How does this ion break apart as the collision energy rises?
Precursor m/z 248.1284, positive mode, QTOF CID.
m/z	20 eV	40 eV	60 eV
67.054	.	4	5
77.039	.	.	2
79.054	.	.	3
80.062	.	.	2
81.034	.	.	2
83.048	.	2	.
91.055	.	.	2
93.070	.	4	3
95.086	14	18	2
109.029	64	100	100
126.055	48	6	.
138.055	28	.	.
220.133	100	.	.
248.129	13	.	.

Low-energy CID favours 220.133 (C13H18NO2+), whereas high-energy CID favours 109.029 (C6H5O2+).
{"adduct": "[M+H-H2O]+", "fragments": "220.133 C13H18NO2+; 138.055 C7H8NO2+; 126.055 C6H8NO2+; 109.029 C6H5O2+; 95.086 C7H11+", "formula": "C14H19NO4", "smiles": "Cc1ccc(C(=O)NCC2(C(=O)O)CCCCC2)o1"}
